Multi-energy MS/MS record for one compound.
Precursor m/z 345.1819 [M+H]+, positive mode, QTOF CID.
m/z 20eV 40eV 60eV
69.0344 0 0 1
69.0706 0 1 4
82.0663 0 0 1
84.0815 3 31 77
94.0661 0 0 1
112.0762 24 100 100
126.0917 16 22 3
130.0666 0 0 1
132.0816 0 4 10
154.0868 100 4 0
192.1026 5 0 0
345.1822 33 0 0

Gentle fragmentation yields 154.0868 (C8H12NO2+) as the main ion, while stronger fragmentation makes 112.0762 (C6H10NO+) the main ion.
{"fragments": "154.0868 C8H12NO2+, 126.0917 C7H12NO+, 112.0762 C6H10NO+, 84.0815 C5H10N+", "formula": "C19H24N2O4", "smiles": "C1(C(=O)N2CCC(C(=O)OC)c3ccccc32)CCCN(C(C)=O)C1"}
